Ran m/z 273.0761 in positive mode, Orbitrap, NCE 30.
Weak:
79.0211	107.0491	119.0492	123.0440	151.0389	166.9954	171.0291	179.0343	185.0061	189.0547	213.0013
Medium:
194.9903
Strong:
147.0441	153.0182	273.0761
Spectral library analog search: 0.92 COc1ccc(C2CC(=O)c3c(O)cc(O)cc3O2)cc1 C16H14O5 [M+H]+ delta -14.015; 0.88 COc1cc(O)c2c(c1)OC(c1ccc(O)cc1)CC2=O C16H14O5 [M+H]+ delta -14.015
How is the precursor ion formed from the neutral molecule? [M+H]+
Anyone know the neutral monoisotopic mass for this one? 272.0685
Proposed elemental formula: C15H12O5
Class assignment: Linear 1,3-diarylpropanoids
SMILES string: O=C(C=Cc1ccc(O)cc1)c1c(O)cc(O)cc1O
Which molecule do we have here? naringenin chalcone
Reported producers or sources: Streptomyces venezuelae, Salvia xalapensis, Salvia leucantha and others
